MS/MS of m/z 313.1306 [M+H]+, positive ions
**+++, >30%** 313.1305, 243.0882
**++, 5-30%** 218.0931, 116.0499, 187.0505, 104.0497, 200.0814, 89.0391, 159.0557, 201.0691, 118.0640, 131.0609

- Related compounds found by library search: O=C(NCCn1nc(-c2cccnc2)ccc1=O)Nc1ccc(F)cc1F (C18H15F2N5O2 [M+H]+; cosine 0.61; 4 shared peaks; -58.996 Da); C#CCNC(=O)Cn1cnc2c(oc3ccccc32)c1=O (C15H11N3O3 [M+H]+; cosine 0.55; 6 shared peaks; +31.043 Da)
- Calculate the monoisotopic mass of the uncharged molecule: 312.1222
- Possible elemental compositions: C16H16N4O3 (+3.5 ppm), C10H18F2N4O5 (-3.9 ppm), C16H16F4N2 (-5.2 ppm), C11H16F4N4O2 (+7.6 ppm); 41 CHNOPSFCl formulas within 10 ppm
- Provide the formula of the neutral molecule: C16H16N4O3
- Which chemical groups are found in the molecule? pyridine
- Can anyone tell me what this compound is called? 5-{6-cyclopropyl-3-methyl-[1,2]oxazolo[5,4-b]pyridin-4-yl}-3-(oxolan-3-yl)-1,2,4-oxadiazole
- Enter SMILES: Cc1noc2nc(C3CC3)cc(-c3nc(C4CCOC4)no3)c12
- Instrument: Bruker timsTOF Pro 2
- CE: stepped 20/40/60 eV
- CCS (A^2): 176.6
